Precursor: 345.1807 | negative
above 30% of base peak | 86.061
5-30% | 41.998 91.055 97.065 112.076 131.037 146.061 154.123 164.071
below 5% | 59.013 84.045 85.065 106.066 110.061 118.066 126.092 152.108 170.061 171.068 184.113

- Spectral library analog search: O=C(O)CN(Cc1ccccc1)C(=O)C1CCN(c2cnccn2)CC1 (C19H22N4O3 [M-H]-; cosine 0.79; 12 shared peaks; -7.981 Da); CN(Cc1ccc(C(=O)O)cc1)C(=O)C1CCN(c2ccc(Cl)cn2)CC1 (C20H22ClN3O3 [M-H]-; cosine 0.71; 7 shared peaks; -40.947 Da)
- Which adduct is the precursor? [M-H]-
- Formulas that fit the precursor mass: C14H27ClN6O2 (-1.2 ppm), C16H30ClF3O2 (-1.9 ppm), C19H26N2O4 (-3.7 ppm); 20 CHNOPSFCl formulas within 5 ppm
- Best-fit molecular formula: C19H26N2O4
- Assigned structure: CC(C)C(=O)N1CCC(C(=O)N(CC(=O)O)Cc2ccccc2)CC1
- Instrument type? Orbitrap ID-X
- Collision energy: 60% (normalized)
